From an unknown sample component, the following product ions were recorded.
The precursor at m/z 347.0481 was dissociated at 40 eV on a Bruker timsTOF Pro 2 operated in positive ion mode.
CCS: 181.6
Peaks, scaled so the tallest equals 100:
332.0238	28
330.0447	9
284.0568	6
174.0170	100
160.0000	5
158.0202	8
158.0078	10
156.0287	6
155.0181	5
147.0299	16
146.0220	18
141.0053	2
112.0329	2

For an [M+H]+ ion, the uncharged species has mass 347.0481 - 1.0073 = 346.0408 Da.
Accurate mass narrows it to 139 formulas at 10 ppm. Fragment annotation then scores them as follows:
C9H8F2N8O3S 0.0 ppm, 100%
C11H11F5N2O3S -0.7 ppm, 100%
C11H14N4O5S2 +0.8 ppm, 100%
C14H10F4N2O2S +2.6 ppm, 100%
Candidates C14H10F4N2O2S and C11H14N4O5S2 share identical fragment coverage; final call C14H10F4N2O2S (+2.6 ppm, RDBE 9).
Fragments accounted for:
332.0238 C13H8F4N2O2S+, loss of a methyl radical (CH3)
284.0568 C13H8F4N2O+, loss of CH3OS
158.0202 C7H3F3N+, loss of C7H8FNO2S
Bond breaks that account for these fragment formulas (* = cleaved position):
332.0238 *S(=O)c1ccc(NC(=O)c2ccc(C(F)(F)F)nc2)cc1F
284.0568 *c1ccc(NC(=O)c2ccc(C(F)(F)F)nc2)cc1F
Record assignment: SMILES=CS(=O)c1ccc(NC(=O)c2ccc(C(F)(F)F)nc2)cc1F; formula=C14H10F4N2O2S
Stereochemistry: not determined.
